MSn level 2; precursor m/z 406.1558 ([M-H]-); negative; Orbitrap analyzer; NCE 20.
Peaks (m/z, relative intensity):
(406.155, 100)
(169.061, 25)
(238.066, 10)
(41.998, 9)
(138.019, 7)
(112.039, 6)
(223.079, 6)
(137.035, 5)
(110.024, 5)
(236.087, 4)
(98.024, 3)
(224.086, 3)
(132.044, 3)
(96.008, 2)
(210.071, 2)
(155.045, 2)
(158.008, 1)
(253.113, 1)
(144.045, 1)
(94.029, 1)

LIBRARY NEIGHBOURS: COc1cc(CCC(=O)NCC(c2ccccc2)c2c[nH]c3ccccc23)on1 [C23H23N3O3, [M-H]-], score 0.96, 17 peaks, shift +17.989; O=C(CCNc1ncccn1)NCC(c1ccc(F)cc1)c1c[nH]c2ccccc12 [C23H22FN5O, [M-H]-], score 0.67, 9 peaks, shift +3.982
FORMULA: C23H22FN3O3
PRECURSOR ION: C23H21FN3O3-
DIAGNOSTIC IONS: 41.998 = cyanate
SMILES: COc1cc(CCC(=O)NCC(c2ccc(F)cc2)c2c[nH]c3ccccc23)on1
